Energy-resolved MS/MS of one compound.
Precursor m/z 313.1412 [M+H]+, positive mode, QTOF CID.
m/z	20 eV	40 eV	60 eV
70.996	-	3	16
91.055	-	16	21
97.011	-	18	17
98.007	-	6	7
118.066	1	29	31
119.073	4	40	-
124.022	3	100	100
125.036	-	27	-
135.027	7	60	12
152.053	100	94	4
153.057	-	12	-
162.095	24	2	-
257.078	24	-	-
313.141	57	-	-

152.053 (C8H10NS+) dominates at low energy and 124.022 (C6H6NS+) at high energy.
Fragments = 257.078 C11H17N2OS2+; 162.095 C7H16NOS+; 152.053 C8H10NS+; 135.027 C8H7S+; 124.022 C6H6NS+; 97.011 C5H5S+; 70.996 C3H3S+
Formula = C15H24N2OS2
Smiles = CC1(C)CCN(Cc2cnc(C3CCC3)s2)CCS1=O
Name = 4-[(2-cyclobutyl-1,3-thiazol-5-yl)methyl]-7,7-dimethyl-1lambda4,4-thiazepan-1-one
